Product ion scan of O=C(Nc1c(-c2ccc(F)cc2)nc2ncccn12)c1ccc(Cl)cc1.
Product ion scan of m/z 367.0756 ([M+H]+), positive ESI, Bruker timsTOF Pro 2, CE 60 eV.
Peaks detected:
74.0160:36 75.0234:78[C6H3+] 80.0373:181 111.0001:999[C6H4Cl+] 122.0410:23 129.0111:21 138.9965:767 149.0521:64 200.0624:20 202.0785:21 228.0812:38
Collision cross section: 186.6
